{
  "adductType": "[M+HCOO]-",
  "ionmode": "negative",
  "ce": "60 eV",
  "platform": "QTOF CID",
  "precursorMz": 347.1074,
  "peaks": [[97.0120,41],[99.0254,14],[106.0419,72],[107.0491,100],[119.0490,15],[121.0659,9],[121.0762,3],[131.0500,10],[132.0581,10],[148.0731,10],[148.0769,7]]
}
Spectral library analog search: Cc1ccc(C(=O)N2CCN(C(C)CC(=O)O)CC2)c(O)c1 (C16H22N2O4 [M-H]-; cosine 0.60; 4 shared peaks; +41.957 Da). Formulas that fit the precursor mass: C16H18N2O2S (+1.0 ppm), C10H24Cl2N4S (-2.2 ppm), C8H22N4O4S2 (+3.1 ppm); 49 CHNOPSFCl formulas within 10 ppm. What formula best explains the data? C16H18N2O2S. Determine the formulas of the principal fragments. 119.0490 C8H7O-; 107.0491 C7H7O-; 106.0419 C7H6O-; 99.0254 C8H3-; 97.0120 C5H5S-. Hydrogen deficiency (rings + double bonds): 9. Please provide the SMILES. Cc1ccsc1CNC(=O)NC1COc2ccccc2C1.
